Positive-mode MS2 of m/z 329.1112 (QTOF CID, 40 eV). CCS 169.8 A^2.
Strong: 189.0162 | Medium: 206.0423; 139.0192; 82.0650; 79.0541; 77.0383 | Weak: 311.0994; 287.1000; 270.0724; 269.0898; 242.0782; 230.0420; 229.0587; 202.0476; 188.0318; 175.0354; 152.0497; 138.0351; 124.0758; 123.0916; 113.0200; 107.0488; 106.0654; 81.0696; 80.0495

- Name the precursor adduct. [M+H]+
- What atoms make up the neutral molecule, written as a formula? C15H15F3N2O3
- Canonical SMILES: O=C1CC2CCC(CN1)N2C(=O)c1cc(OC(F)F)ccc1F
